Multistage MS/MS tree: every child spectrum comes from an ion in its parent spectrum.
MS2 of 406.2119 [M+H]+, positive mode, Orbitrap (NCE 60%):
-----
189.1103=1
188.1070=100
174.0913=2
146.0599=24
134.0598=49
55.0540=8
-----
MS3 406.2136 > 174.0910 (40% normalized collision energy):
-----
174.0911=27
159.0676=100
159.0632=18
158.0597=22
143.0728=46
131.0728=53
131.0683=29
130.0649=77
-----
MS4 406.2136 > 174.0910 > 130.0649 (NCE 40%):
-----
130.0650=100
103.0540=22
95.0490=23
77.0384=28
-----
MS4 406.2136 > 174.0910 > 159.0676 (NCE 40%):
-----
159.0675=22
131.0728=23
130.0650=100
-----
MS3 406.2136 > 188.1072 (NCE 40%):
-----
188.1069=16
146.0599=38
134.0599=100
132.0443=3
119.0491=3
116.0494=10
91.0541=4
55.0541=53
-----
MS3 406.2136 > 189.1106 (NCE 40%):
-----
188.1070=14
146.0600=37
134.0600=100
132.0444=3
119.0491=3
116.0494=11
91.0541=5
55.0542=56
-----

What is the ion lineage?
C24H28N3O3+ -(C13H16N2O2)-> C11H12NO+ -(C2H4O)-> C9H8N+
C24H28N3O3+ -(C13H16N2O2)-> C11H12NO+ -(CH3)-> C10H9NO+
C24H28N3O3+ -(C12H14N2O2)-> C12H14NO+
State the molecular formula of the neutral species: C24H27N3O3
Which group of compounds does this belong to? Organic acids and derivatives / Carboxylic acids and derivatives
Name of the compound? EiM08-27874
Deduced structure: COc1ccc2[nH]cc(CCNC(=O)C(C(C)C)N3Cc4ccccc4C3=O)c2c1
